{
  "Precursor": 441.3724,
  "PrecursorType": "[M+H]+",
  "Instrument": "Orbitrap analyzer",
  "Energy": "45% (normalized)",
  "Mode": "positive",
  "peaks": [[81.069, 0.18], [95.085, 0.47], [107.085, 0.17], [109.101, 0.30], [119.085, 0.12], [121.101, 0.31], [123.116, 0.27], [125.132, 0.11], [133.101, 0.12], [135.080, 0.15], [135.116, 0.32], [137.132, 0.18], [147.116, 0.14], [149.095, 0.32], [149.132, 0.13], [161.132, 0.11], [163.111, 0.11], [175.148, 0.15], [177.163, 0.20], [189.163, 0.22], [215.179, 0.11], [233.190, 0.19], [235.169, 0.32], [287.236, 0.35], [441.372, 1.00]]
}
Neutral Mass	440.3654
Precursor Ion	C30H49O2+
Fragments	287.236 C20H31O+, 235.169 C15H23O2+, 149.095 C10H13O+, 135.116 C10H15+, 123.116 C9H15+, 121.101 C9H13+, 109.101 C8H13+, 95.085 C7H11+
Formula	C30H48O2
Rdbe	7
Class	Lipids and lipid-like molecules / Prenol lipids
Np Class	Terpenoids / Triterpenoids
Groups	ketone; alcohol
Name	neoilexonol
Smiles	CC1CCC2(C)CCC3(C)C(=CC(=O)C4C5(C)CCC(O)C(C)(C)C5CCC43C)C2C1C
